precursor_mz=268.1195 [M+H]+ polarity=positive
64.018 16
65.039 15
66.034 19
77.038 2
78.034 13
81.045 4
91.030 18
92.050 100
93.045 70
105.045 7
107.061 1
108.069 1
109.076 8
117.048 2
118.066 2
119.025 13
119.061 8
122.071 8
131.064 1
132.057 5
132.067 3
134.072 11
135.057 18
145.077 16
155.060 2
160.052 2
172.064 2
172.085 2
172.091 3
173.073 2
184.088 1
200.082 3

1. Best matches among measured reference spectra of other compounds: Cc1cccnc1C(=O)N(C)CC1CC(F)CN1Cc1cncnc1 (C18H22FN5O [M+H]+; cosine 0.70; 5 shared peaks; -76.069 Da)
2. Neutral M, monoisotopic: 267.1120
3. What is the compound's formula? C14H13N5O
4. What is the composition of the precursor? C14H14N5O+
5. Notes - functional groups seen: amide, pyridine
6. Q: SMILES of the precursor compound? Cc1ccnc(NC(=O)c2ccc3nnc(C)n3c2)c1
7. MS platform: Bruker timsTOF Pro 2
8. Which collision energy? 60 eV
9. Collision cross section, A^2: 162.1
